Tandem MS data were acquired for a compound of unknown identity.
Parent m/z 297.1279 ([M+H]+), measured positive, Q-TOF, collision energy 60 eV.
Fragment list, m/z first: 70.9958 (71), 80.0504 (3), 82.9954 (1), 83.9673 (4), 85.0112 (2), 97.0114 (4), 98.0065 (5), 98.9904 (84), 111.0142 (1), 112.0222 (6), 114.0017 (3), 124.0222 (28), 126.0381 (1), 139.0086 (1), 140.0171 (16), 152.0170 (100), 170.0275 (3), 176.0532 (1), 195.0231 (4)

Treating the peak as [M+H]+ leaves a neutral of 297.1279 - 1.0073 = 296.1206 Da.
We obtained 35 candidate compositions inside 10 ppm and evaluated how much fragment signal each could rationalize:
C14H20N2O3S +3.9 ppm, 100%
C12H17FN6S -4.5 ppm, 71%
C8H21N6O2PS +7.4 ppm, 69%
C11H18F2N2O5 +7.6 ppm, 73%
Top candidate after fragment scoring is C14H20N2O3S at +3.9 ppm with RDBE 6.
Given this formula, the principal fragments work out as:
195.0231 C8H7N2O2S+, loss of C6H14O
152.0170 C7H6NOS+, loss of C7H15NO2
140.0171 C6H6NOS+, loss of C8H15NO2
124.0222 C6H6NS+, loss of C8H15NO3
112.0222 C5H6NS+, loss of C9H15NO3
98.0065 C4H4NS+, loss of C10H17NO3
97.0114 C5H5S+, loss of C9H16N2O3
Bond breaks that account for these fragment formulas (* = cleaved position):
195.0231 *C(=O)NCCc1nc(C(*)=O)c(C)s1
152.0170 *CCc1nc(C(*)=O)c(C)s1
140.0171 *Cc1nc(C(*)=O)c(C)s1
124.0222 *CCc1nc(*)c(C)s1
Annotated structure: methyl 2-[2-(2-cyclopropylpropanamido)ethyl]-5-methyl-1,3-thiazole-4-carboxylate (C14H20N2O3S), O=C(OC)c1nc(CCNC(=O)C(C)C2CC2)sc1C
The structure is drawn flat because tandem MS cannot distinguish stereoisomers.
